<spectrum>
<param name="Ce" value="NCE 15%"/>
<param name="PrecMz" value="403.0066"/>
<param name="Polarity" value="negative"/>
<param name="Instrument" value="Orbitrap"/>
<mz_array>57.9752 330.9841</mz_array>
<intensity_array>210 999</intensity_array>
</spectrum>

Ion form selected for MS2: [M-H]-
Determine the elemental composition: C17H12N2O6S2
Key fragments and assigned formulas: 330.9841 C14H7N2O4S2-; 57.9752 CNS-
Annotation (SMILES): c1cc(-c2ccc(C=C3SC(=S)N(CCC(=O)O)C3=O)o2)ccc1[N+](=O)[O-]
